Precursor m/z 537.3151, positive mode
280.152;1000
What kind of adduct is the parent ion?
[2M+Na]+
Neutral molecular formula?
C13H23NO4
Which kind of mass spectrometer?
Bruker timsTOF Pro 2
Collision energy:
stepped 20/40/60 eV
Collision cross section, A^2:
225.3
